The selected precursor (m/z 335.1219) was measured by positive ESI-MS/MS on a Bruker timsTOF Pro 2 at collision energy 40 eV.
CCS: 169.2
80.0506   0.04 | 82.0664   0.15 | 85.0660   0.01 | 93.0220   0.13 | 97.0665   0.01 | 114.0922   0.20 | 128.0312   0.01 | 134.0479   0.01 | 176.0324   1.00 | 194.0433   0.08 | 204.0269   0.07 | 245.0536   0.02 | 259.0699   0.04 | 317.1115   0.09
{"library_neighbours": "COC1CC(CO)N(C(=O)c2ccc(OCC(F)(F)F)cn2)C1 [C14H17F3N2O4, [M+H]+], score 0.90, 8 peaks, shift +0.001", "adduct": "[M+H]+", "formula": "C14H17F3N2O4", "fragments": "176.0324 C7H5F3NO+, 114.0922 C6H12NO+, 82.0664 C5H8N+", "groups": "amide; alcohol; methoxy; pyridine; pyrrolidine; trifluoromethyl", "smiles": "FC(F)(F)COc1cccc(C(=O)N2CC(OC)CC2CO)n1"}
